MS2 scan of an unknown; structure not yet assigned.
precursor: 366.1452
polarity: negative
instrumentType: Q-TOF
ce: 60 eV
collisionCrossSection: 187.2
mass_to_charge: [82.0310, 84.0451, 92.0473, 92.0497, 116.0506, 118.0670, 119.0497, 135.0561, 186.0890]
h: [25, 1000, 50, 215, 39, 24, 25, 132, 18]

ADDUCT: [M-H]-
PRECURSOR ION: C20H20N3O4-
FORMULA: C20H21N3O4
RDBE: 12
SMILES: Cc1ncc(C(=O)O)cc1C(=O)NCc1ccc(CN2CCCC2=O)cc1
NAME: 6-methyl-5-[({4-[(2-oxopyrrolidin-1-yl)methyl]phenyl}methyl)carbamoyl]pyridine-3-carboxylic acid
